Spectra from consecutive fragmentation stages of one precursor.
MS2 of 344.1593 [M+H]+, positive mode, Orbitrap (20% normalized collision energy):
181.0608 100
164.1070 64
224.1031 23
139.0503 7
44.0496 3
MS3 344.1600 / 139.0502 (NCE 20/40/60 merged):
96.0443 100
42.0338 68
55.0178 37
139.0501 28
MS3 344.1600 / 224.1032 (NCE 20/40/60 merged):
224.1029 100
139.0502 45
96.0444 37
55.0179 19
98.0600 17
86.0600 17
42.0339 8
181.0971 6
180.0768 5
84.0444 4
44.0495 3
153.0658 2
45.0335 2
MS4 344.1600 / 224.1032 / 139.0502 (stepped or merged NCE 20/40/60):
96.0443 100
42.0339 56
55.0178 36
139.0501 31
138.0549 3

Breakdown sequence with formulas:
C18H22N3O4+, minus C12H15NO2 gives C6H7N2O2+
C18H22N3O4+, minus C8H8O gives C10H14N3O3+, minus C4H7NO gives C6H7N2O2+
Question: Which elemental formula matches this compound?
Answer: C18H21N3O4
Question: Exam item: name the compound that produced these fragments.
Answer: 6-methyl-5-[3-oxo-3-(3-phenylmorpholin-4-yl)propyl]-1,2,3,4-tetrahydropyrimidine-2,4-dione
Question: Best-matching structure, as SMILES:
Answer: Cc1[nH]c(=O)[nH]c(=O)c1CCC(=O)N1CCOCC1c1ccccc1
